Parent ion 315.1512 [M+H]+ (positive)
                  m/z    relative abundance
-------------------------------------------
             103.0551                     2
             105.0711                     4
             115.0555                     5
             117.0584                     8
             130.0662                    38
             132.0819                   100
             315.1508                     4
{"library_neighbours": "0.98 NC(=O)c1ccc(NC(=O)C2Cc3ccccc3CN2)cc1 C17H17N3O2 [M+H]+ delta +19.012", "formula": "C18H19FN2O2", "smiles": "O=C(Nc1cccc(OCCF)c1)C1Cc2ccccc2CN1", "instrument": "Bruker timsTOF Pro 2", "collision_energy": "20/40/60 eV combined", "ccs": "172.5"}
